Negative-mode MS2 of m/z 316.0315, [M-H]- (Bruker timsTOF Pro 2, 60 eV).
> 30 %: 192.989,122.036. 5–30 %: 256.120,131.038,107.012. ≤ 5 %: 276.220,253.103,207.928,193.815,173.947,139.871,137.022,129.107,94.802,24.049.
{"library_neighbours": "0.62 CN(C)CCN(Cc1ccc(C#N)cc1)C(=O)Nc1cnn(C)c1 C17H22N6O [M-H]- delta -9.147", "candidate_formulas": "C15H12ClN3OS (-0.6 ppm), C7H7F4N5O5 (+1.4 ppm), C9H8FN5O7 (-6.3 ppm), C10H14F3NO3S2 (+6.5 ppm), C9H14ClF2N3O3S (-7.8 ppm); 69 CHNOPSFCl formulas within 10 ppm", "formula": "C15H12ClN3OS", "precursor_ion": "C15H11ClN3OS-", "fragments": "192.989 C10H6ClS-; 122.036 C5H4N3O-; 107.012 C4HN3O-", "groups": "amide, benzene ring, thiophene, pyrazole, aryl chloride", "smiles": "c1cc(Cl)ccc1-c1ccc(C(=O)Nc2cnn(C)c2)s1"}
